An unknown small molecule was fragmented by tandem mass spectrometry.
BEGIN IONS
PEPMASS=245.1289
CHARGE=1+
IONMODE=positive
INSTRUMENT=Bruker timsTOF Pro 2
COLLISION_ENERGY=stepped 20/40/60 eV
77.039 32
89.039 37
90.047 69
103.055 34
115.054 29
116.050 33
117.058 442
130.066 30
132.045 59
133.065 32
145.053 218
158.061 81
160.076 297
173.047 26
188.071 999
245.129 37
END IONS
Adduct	[M+H]+
Neutral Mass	244.1212
Formula	C14H16N2O2
Rdbe	8
Groups	phenol; methoxy; secondary amine; benzene ring; pyridine
Smiles	COc1ccc2nc(O)c(CNC3CC3)cc2c1
